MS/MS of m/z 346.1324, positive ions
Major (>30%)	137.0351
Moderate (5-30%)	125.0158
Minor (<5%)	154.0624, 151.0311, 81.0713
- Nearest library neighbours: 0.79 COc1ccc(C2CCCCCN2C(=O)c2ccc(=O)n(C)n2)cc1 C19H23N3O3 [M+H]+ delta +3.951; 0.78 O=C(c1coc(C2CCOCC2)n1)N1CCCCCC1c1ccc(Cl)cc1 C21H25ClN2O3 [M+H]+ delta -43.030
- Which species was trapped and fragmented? [M+H]+
- Neutral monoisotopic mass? 345.1244
- Molecular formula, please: C18H20ClN3O2
- Exercise: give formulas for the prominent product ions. 151.0311 C9H8Cl+, 137.0351 C6H5N2O2+, 125.0158 C7H6Cl+
- What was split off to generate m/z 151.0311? C9H13N3O2
- Which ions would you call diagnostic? 125.0158 = chlorobenzyl
- What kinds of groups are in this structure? amide; benzene ring; pyrazole; aryl chloride
- Any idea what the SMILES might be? O=C(NC1CCCC(c2cccc(Cl)c2)C1)c1cc2n(n1)CCO2
- Instrument: Bruker timsTOF Pro 2
- CE: 40 eV
- CCS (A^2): 180.1
